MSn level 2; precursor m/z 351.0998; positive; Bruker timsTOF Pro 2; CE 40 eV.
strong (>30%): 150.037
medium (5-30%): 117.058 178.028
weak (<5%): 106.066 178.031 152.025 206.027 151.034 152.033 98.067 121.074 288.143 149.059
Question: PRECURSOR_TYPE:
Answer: [M+H]+
Question: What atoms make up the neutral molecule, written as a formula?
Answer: C16H18N2O5S
Question: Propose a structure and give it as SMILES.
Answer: O=C(O)CC1CN(C(=O)CN2C(=O)CSc3ccccc32)CCO1
